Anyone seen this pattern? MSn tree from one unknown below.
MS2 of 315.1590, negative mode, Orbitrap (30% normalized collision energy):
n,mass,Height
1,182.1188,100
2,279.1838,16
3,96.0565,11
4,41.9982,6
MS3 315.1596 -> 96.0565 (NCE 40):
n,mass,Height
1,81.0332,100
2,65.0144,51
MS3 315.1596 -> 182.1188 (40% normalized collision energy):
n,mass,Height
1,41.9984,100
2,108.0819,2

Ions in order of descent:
C14H24ClN4O2- -(C10H18ClNO2)-> C4H6N3-
C14H24ClN4O2- -(C4H8ClN3)-> C10H16NO2-
1. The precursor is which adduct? [M+Cl]-
2. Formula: C14H24N4O2
3. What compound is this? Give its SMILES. Cn1nccc1NC(=O)NC(C)(CO)C1CCCCC1
